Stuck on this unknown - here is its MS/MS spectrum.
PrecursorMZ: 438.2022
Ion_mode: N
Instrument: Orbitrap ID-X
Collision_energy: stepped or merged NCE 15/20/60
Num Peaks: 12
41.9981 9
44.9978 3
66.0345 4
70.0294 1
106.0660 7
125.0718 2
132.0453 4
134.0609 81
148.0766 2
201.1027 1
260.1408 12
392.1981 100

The [M+HCOO]- assignment implies a neutral mass of 438.2022 - 44.9982 = 393.2040 Da.
Q: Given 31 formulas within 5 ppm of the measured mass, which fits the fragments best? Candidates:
C21H29F2N3S -2.6 ppm, 100%
C23H27N3O3 -3.2 ppm, 100%
C16H27N9OS -4.9 ppm, 100%
Tie-break: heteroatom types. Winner C23H27N3O3 (-3.2 ppm, RDBE 12); runner-up C21H29F2N3S needs more element kinds.
Observed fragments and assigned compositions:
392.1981 C23H26N3O3-, loss of formic acid from the adduct (CH2O2)
260.1408 C14H18N3O2-, loss of C10H10O3
134.0609 C8H8NO-, loss of C16H20N2O4
132.0453 C8H6NO-, loss of C16H22N2O4
106.0660 C7H8N-, loss of C17H20N2O5
66.0345 C4H4N-, loss of C20H24N2O5
41.9981 CNO-, loss of C23H28N2O4; cyanate
Substructures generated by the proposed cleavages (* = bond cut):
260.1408 *N1CCC(NC(=O)c2cc(C3CC3)[nH]c(=O)c2)CC1
134.0609 *c1cc(C2CC2)[nH]c(=O)c1
132.0453 *c1cc(C2CC2)[nH]c(=O)c1
These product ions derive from O=C(NC1CCN(C(=O)CCc2ccccc2)CC1)c1cc(C2CC2)[nH]c(=O)c1, molecular formula C23H27N3O3.
